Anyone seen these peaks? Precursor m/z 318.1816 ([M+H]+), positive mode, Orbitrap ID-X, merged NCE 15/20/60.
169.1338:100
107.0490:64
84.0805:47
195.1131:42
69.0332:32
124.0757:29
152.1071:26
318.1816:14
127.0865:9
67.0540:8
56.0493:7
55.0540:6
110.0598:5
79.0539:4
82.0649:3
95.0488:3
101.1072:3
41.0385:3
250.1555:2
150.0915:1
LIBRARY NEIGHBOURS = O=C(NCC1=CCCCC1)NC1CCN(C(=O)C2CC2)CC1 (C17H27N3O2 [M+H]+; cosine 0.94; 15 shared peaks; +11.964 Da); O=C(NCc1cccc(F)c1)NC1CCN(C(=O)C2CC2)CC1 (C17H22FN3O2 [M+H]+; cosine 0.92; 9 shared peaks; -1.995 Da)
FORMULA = C17H23N3O3
DIAGNOSTIC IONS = 84.0805 = tetrahydropyridinium (piperidine type)
SMILES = O=C(NCc1cccc(O)c1)NC1CCN(C(=O)C2CC2)CC1
